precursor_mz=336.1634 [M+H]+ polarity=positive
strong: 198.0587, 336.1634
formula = C16H19F2N5O
fragments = 198.0587 C7H6F2N5+
smiles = FC(F)c1nnc2ccc(N3CC4(CCOCC4)C3C3CC3)nn12
instrument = Orbitrap ID-X
collision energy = NCE 20
